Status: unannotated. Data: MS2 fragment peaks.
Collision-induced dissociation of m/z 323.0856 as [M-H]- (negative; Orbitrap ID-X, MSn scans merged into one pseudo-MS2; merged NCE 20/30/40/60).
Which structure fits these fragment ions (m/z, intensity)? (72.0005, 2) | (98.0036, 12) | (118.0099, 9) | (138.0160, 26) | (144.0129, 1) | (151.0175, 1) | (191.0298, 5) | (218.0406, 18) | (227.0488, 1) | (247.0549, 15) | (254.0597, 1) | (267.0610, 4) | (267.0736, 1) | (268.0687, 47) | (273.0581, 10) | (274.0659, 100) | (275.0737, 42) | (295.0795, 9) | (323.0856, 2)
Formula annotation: C16H10F2N6. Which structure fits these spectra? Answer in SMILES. Fc1cc(F)cc(-c2[nH]ncc2-c2nnnn2-c2ccccc2)c1. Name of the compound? 5-[5-(3,5-difluorophenyl)-1H-pyrazol-4-yl]-1-phenyl-1H-tetraazole.
